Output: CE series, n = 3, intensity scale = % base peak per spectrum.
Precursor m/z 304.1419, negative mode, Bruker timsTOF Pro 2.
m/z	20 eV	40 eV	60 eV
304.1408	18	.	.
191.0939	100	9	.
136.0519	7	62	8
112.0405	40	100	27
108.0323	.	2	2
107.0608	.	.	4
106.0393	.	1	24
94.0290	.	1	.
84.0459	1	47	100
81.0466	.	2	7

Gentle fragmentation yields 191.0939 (C9H11N4O-) as the main ion, while stronger fragmentation makes 84.0459 (C4H6NO-) the main ion.
{"adduct": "[M-H]-", "fragments": "191.0939 C9H11N4O-, 136.0519 C6H6N3O-, 112.0405 C5H6NO2-, 106.0393 C5H4N3-, 84.0459 C4H6NO-", "formula": "C14H19N5O3", "smiles": "CNC(=O)C1CC(=O)N(C2CN(C(=O)c3cn[nH]c3C)C2)C1"}
